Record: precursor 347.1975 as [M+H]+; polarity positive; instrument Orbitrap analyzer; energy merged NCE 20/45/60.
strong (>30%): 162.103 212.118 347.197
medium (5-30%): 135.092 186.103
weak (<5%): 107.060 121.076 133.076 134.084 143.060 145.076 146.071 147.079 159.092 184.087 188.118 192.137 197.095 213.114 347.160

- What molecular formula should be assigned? C20H22N6
- SMILES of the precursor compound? n1c(C)c(N2CCN(c3ncnc4c3CCC4)CC2)nc2ccccc12
